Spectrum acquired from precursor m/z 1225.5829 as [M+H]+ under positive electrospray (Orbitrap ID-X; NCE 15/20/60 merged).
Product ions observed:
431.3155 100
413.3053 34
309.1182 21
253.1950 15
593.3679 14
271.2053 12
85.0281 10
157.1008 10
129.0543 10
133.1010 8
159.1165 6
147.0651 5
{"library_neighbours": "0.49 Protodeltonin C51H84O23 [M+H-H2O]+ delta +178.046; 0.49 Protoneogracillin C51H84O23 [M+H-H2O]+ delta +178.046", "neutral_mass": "1224.5775", "formula": "C57H92O28", "precursor_ion": "C57H93O28+", "fragments": "593.3679 C33H53O9+; 309.1182 C12H21O9+; 147.0651 C6H11O4+; 129.0543 C6H9O3+; 85.0281 C4H5O2+", "np_class": "Terpenoids; Steroids; Furostane steroids", "smiles": "CC1OC(OC2C(CO)OC(OC3CCC4(C)C(=CCC5C4CCC4(C)C5CC5OC6(CCC(C)(COC7OC(CO)C(O)C(O)C7O)O6)C(C)C54)C3)C(OC3OC(CO)C(O)C(OC4OC(CO)C(O)C(O)C4O)C3O)C2O)C(O)C(O)C1O", "reported_from": "Avena sativa"}
